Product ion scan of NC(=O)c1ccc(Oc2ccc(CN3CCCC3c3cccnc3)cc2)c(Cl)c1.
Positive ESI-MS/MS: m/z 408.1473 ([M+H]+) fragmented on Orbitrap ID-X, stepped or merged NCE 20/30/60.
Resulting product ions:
80.049 (rel. int. 11)
92.049 (rel. int. 3)
106.065 (rel. int. 2)
134.096 (rel. int. 4)
153.070 (rel. int. 2)
154.078 (rel. int. 4)
182.073 (rel. int. 5)
189.047 (rel. int. 10)
215.026 (rel. int. 2)
217.042 (rel. int. 2)
260.048 (rel. int. 100)
408.148 (rel. int. 14)
